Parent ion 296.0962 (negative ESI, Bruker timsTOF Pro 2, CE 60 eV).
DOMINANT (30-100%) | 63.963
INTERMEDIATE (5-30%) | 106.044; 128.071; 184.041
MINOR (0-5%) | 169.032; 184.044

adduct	[M-H]-
neutral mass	297.1035
candidate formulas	C14H19NO4S (0.0 ppm), C13H17FN3O2P (-2.6 ppm), C6H15F4N5O4 (-8.6 ppm), C10H15N7O2S (+9.0 ppm); 32 CHNOPSFCl formulas within 10 ppm
formula	C14H19NO4S
fragments	169.032 C8H9O2S-; 128.071 C6H10NO2-; 63.963 O2S-
smiles	c1cccc(CC)c1S(=O)(=O)N1CCCC1(C)C(=O)O
